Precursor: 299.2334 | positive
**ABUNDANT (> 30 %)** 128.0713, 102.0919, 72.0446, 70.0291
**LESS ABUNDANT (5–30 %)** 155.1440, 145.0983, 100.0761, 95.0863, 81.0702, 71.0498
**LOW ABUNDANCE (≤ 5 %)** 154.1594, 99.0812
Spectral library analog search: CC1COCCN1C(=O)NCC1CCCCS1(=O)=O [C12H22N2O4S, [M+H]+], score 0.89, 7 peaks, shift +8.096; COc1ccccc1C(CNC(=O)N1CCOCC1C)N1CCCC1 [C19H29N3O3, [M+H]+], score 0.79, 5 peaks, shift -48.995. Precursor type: [M+H]+. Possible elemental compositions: C16H30N2O3 (+1.6 ppm), C9H27FN8O2 (+6.8 ppm), C14H29F3N2O (+9.8 ppm); 5 CHNOPSFCl formulas within 10 ppm. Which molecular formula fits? C16H30N2O3. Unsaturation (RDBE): 3. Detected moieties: urea, morpholine. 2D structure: CC1COCCN1C(=O)NCC1CCCOC1C(C)(C)C. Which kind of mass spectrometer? Bruker timsTOF Pro 2. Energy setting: 40 eV. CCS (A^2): 172.9.
